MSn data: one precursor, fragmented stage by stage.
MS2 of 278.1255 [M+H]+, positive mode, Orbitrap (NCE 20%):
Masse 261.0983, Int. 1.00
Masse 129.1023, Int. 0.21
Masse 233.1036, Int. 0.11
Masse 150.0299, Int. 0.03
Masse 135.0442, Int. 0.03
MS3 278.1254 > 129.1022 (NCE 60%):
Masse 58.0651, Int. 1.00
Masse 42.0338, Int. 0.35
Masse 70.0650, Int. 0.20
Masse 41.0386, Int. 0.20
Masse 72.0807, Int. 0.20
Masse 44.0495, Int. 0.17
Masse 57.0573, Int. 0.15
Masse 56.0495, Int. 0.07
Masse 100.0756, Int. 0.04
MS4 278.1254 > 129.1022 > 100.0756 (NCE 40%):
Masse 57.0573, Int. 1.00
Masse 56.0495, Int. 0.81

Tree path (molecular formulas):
C12H16N5O3+ -(C6H3N3O2)-> C6H13N2O+ -(CH3N)-> C5H10NO+
Molecular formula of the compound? C12H15N5O3
Top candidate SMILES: CC1CN(C(=O)c2nccnc2C(N)=O)CC(=O)N1C
